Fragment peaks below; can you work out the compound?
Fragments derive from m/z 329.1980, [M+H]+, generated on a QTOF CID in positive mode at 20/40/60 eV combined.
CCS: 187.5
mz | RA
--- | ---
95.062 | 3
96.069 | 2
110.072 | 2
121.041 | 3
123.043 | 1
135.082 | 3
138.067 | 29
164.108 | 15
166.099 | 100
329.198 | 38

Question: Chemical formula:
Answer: C18H24N4O2
Question: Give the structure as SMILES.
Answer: CCn1nc(C)c(NC(=O)N2CCc3c(cccc3OC)C2)c1C
